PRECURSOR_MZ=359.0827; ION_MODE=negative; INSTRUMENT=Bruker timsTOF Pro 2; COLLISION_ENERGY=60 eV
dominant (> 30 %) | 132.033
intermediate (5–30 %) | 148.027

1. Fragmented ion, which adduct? [M-H]-
2. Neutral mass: 360.0892
3. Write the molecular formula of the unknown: C16H16N4O4S
4. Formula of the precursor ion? C16H15N4O4S-
5. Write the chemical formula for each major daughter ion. 132.033 C7H4N2O-
6. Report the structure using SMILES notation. C1CC(Oc2cccnc2)CN1S(=O)(=O)c1ccc2[nH]c(=O)[nH]c2c1
